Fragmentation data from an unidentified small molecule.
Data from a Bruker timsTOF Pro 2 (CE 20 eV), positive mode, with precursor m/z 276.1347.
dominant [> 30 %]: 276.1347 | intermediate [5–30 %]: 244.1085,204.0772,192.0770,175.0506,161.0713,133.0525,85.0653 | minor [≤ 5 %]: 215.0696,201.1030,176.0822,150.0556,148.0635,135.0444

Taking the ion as [M+H]+, the neutral mass is 276.1347 - 1.0073 = 275.1274 Da.
The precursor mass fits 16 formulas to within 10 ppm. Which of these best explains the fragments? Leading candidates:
C14H17N3O3 +1.6 ppm, 100%
C9H18ClN7O +4.7 ppm, 44%
C8H18N7O2P +5.3 ppm, 80%
C14H17N3O3 accounts for the largest share of fragment intensity and is selected (+1.6 ppm, RDBE 8).
Peak-by-peak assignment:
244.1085 C13H14N3O2+, loss of methanol (CH4O)
204.0772 C10H10N3O2+, loss of C4H8O
192.0770 C9H10N3O2+, loss of C5H8O
175.0506 C9H7N2O2+, loss of C5H11NO
85.0653 C5H9O+, loss of C9H9N3O2
The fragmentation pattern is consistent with COc1ccc(-c2nnc(N3CC(C)(OC)C3)o2)cc1, formula C14H17N3O3.
